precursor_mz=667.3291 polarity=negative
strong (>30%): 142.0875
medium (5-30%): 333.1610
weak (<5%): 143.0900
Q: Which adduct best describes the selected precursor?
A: [2M-H]-
Q: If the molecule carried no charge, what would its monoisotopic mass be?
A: 334.1693
Q: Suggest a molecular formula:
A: C18H23FN2O3
Q: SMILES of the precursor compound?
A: CC1CN(C(=O)NC2CCCc3c(F)cccc32)CCC1C(=O)O
Q: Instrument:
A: Bruker timsTOF Pro 2
Q: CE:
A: 40 eV
Q: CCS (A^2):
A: 256.3
